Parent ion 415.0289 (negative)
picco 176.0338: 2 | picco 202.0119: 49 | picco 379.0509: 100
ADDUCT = [M+Cl]-
FORMULA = C15H10F6N2O3
NEUTRAL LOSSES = ClH (hydrogen chloride) to 379.0509
SMILES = O=C(Nc1cc(C(F)(F)F)ccc1O)Nc1cc(C(F)(F)F)ccc1O
INSTRUMENT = Orbitrap ID-X
COLLISION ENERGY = NCE 15
